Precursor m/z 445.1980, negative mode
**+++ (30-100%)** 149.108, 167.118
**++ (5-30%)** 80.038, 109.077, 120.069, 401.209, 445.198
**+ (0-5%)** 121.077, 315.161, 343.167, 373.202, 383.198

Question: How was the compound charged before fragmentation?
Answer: [M-H]-
Question: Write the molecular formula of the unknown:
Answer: C24H26N6O3
Question: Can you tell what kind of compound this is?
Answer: Benzenoids > Benzene and substituted derivatives > Biphenyls and derivatives
Question: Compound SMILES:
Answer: c1(Cn2c(CCC)nc(C(C)(C)O)c2C(=O)O)ccc(-c2ccccc2-c2nn[nH]n2)cc1
Question: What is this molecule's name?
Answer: Olmesartan
Question: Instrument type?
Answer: Orbitrap ID-X, MSn scans merged into one pseudo-MS2
Question: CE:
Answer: stepped or merged NCE 20/30/40/60
